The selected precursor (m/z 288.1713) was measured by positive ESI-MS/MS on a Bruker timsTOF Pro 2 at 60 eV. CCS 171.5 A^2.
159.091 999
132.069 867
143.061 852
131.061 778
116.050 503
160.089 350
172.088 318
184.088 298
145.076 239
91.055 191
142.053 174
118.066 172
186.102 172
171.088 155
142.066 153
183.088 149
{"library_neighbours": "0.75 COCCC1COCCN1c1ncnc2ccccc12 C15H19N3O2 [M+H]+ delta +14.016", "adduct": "[M+H]+", "candidate_formulas": "C16H21N3O2 (+2.3 ppm), C14H26NO3P (-3.5 ppm), C15H26ClNO2 (-4.1 ppm), C11H22ClN7 (+5.2 ppm); 14 CHNOPSFCl formulas within 10 ppm", "formula": "C16H21N3O2", "smiles": "CCOC1CC(Nc2ncnc3c(C)cccc23)C1OC"}
